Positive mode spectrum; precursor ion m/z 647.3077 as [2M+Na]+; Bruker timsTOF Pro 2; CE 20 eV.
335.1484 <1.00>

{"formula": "C17H20N4O2", "precursor_ion": "C34H40N8NaO4+"}
